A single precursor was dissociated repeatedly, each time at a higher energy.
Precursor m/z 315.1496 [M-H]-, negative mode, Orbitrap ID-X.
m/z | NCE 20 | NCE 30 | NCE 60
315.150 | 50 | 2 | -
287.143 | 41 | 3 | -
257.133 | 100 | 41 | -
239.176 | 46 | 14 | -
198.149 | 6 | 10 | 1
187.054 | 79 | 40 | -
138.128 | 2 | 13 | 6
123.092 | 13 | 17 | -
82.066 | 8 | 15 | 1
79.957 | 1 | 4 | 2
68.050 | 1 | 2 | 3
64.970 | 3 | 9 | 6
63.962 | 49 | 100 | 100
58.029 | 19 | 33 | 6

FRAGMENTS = 138.128 C9H16N-; 82.066 C5H8N-; 63.962 O2S-
FORMULA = C13H24N4O3S
SMILES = CCC(CC)C1CC(NS(=O)(=O)c2cn(C)nn2)CCO1
